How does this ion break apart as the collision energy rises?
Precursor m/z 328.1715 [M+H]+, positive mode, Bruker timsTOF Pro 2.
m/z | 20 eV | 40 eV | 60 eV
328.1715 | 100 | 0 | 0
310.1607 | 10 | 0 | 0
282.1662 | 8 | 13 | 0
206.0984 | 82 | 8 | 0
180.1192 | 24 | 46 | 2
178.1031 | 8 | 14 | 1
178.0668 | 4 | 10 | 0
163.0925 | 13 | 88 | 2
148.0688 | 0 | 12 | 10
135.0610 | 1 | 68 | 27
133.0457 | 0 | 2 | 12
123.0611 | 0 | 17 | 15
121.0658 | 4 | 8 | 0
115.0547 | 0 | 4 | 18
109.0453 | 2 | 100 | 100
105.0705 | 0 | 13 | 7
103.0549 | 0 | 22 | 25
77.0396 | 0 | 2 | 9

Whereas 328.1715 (C20H23FNO2+) is the most intense fragment under gentle conditions, 109.0453 (C7H6F+) prevails under harsh ones.
- Formula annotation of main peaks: 282.1662 C19H21FN+; 206.0984 C12H13FNO+; 180.1192 C11H15FN+; 178.1031 C11H13FN+; 178.0668 C10H9FNO+; 163.0925 C11H12F+; 148.0688 C10H9F+; 135.0610 C9H8F+
- Neutral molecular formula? C20H22FNO2
- Canonical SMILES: O=C(C(O)Cc1ccccc1)N1CCC(c2ccc(F)cc2)CC1
